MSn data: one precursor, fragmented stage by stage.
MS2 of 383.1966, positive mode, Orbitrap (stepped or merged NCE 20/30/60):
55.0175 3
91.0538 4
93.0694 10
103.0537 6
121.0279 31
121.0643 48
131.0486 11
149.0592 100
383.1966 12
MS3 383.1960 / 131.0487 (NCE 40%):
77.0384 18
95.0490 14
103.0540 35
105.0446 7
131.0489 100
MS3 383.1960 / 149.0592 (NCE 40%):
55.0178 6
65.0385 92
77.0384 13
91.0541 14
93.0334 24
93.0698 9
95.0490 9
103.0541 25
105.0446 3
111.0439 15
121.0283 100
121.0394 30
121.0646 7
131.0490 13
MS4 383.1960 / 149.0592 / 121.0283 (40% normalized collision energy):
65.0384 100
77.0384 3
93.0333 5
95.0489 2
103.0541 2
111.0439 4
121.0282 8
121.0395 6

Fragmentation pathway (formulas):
C22H27N2O4+, minus C13H20N2O3 gives C9H7O+
C22H27N2O4+, minus C13H18N2O2 gives C9H9O2+, minus C2H4 gives C7H5O2+
Question: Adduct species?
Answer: [M+H]+
Question: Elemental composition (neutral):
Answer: C22H26N2O4
Question: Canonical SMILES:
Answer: CCOc1ccc(N2CC(CNC(=O)c3ccccc3OCC)CC2=O)cc1
